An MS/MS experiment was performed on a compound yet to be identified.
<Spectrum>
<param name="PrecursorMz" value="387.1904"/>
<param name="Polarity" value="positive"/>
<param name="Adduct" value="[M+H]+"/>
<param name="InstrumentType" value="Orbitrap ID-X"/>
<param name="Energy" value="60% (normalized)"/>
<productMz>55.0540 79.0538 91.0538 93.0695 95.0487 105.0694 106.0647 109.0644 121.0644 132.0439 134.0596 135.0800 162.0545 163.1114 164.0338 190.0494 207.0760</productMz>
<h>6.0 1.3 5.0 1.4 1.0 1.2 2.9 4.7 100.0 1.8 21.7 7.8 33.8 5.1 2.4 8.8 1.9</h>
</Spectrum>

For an [M+H]+ ion, the uncharged species has mass 387.1904 - 1.0073 = 386.1831 Da.
My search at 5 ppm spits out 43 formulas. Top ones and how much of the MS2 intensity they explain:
C15H27N6O4P 0.0 ppm, 100%
C14H23FN8O4 +1.3 ppm, 100%
C21H26N2O5 -2.7 ppm, 100%
C17H22N8O3 +4.2 ppm, 100%
Both C21H26N2O5 and C17H22N8O3 annotate the same product ions, yet the formula is C21H26N2O5 (-2.7 ppm, RDBE 10).
Fragment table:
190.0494 C10H8NO3+, loss of C11H19NO2
163.1114 C11H15O+, loss of C10H12N2O4
162.0545 C9H8NO2+, loss of C12H19NO3
134.0596 C8H8NO+, loss of C13H19NO4
121.0644 C8H9O+, loss of C13H18N2O4; methoxybenzyl
91.0538 C7H7+, loss of C14H20N2O5; benzyl/tropylium
55.0540 C4H7+, loss of C17H20N2O5
Which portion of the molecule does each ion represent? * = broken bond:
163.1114 *C(C)(C)Cc1ccc(OC)cc1
121.0644 *Cc1ccc(OC)cc1
91.0538 *Cc1ccc(*)cc1
55.0540 *CC(*)(C)C
Identification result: Olodaterol (C21H26N2O5) with SMILES c1cc(CC(C)(C)NCC(O)c2cc(O)cc3c2OCC(=O)N3)ccc1OC.
Compound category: Benzoxazinones
